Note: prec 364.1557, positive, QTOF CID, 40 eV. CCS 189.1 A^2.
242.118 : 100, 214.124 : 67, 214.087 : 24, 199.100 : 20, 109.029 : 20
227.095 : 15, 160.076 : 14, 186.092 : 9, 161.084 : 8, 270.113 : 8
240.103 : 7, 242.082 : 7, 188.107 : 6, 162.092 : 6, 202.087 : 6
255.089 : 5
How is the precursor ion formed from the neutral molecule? [M+H]+
What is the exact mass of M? 363.1471
What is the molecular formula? C22H21NO4
Inferred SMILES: COc1ccc2c(c1)CCCN2C(=O)c1occc1COc1ccccc1
